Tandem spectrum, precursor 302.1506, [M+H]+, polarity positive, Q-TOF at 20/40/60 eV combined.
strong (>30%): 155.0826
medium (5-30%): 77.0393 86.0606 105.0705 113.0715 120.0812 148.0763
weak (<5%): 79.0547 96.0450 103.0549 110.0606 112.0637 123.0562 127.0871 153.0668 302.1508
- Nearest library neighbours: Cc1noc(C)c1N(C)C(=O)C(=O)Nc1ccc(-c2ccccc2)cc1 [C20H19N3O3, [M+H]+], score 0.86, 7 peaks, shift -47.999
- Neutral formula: C16H19N3O3
- Main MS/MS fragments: 155.0826 C7H11N2O2+; 148.0763 C9H10NO+; 120.0812 C8H10N+; 113.0715 C5H9N2O+; 105.0705 C8H9+
- Structurally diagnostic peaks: 77.0393 = phenyl
- Functional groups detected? amide; benzene ring
- Structure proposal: Cc1ccc(C)c(NC(=O)C(=O)N(C)c2c(C)noc2C)c1
